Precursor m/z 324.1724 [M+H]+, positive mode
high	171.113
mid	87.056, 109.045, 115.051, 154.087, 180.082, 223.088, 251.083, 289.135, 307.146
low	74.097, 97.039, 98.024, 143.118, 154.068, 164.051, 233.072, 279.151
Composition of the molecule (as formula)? C16H22FN3O3. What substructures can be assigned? amide; benzene ring; aryl fluoride. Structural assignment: CCC(C)NC(=O)C(CC(N)=O)NC(=O)Cc1cccc(F)c1. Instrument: Bruker timsTOF Pro 2. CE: 20 eV. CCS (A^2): 175.3.
